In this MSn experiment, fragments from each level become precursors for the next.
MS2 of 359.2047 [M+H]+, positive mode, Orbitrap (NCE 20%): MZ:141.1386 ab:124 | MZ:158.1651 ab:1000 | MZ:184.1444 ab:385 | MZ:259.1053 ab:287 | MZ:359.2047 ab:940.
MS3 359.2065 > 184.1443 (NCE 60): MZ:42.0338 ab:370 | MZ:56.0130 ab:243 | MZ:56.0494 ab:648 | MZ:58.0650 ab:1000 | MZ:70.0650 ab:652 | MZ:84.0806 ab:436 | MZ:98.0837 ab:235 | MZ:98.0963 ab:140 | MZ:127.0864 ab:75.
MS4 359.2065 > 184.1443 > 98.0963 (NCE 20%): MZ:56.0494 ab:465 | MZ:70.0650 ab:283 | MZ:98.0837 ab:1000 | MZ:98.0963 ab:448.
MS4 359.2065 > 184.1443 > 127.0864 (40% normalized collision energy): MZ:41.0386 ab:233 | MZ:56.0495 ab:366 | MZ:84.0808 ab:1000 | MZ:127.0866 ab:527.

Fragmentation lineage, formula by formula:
C17H26F3N4O+ -(C8H8F3N)-> C9H18N3O+ -(C3H6N2O)-> C6H12N+
C17H26F3N4O+ -(C8H8F3N)-> C9H18N3O+ -(C3H7N)-> C6H11N2O+
FORMULA	C17H25F3N4O
SMILES	CC(CN1CCN(C)CC1)NC(=O)NCc1cccc(C(F)(F)F)c1
NAME	3-[1-(4-methylpiperazin-1-yl)propan-2-yl]-1-{[3-(trifluoromethyl)phenyl]methyl}urea
